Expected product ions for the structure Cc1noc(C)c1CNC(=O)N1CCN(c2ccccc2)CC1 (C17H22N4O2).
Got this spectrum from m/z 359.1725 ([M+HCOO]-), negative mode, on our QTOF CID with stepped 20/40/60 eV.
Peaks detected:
dominant (>30%): 313.167
intermediate (5-30%): 161.109	204.113
minor (<5%): 314.165
Ion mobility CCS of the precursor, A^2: 192.0
